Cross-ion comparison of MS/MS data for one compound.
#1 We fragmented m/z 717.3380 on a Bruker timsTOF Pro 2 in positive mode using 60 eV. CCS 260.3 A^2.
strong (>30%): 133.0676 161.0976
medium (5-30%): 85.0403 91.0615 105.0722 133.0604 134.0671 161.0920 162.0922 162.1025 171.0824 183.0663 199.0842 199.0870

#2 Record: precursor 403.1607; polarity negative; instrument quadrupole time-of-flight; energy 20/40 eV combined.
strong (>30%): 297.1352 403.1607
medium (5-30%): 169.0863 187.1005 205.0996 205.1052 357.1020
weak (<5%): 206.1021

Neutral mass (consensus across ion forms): 358.1654 from 717.3380 as [2M+H]+; 358.1625 from 403.1607 as [M+HCOO]-
FORMULA: C18H22N4O4
FRAGMENTS: from the [M+HCOO]- precursor, 297.1352 C16H17N4O2-, 187.1005 C10H11N4-
SMILES: COc1cccc(C2(NC(=O)c3cn(C4COCC4O)nn3)CCC2)c1
NAME: 1-[(3R,4S)-4-hydroxyoxolan-3-yl]-N-[1-(3-methoxyphenyl)cyclobutyl]-1H-1,2,3-triazole-4-carboxamide
